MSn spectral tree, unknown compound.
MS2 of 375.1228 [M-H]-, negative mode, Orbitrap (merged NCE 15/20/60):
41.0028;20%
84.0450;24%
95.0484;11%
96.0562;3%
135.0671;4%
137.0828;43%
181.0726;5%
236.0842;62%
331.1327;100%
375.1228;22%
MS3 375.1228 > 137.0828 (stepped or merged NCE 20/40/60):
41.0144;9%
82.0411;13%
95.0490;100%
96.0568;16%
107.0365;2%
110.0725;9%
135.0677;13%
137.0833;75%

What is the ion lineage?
C18H20ClN4O3- -(C12H11ClO3)-> C6H9N4-
{"formula": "C18H21ClN4O3", "name": "7-[4-(4-chlorophenyl)-3-methylbutanoyl]-3-methyl-5H,6H,7H,8H-[1,2,4]triazolo[4,3-a]pyrazine-6-carboxylic acid", "smiles": "Cc1nnc2n1CC(C(=O)O)N(C(=O)CC(C)Cc1ccc(Cl)cc1)C2"}
